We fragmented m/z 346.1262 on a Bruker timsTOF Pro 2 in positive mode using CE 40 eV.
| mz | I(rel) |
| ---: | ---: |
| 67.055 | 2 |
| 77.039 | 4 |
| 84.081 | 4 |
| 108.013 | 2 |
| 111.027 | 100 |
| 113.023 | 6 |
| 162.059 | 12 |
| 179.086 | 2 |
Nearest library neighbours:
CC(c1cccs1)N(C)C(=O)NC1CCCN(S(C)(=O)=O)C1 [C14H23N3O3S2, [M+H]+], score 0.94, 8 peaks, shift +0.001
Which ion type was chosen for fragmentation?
[M+H]+
Molecular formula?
C14H23N3O3S2
Double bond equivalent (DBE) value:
5
Substructures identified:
sulfonamide; urea; piperidine; thiophene
2D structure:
C1(NC(=O)N(C)C(C)c2cccs2)CCN(S(C)(=O)=O)CC1
